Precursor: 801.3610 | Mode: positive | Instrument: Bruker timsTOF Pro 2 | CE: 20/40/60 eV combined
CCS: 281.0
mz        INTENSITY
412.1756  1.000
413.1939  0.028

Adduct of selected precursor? [2M+Na]+. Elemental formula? C22H23N5O2. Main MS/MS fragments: 412.1756 C22H23N5NaO2+.
